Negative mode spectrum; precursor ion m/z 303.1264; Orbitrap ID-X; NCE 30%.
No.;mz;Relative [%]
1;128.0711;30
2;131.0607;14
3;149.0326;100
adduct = [M-H]-
candidate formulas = C15H17FN4O2 (+0.4 ppm), C8H17FN10S (-1.9 ppm), C12H18F2N4O3 (-3.4 ppm); 16 CHNOPSFCl formulas within 5 ppm
formula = C15H17FN4O2
precursor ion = C15H16FN4O2-
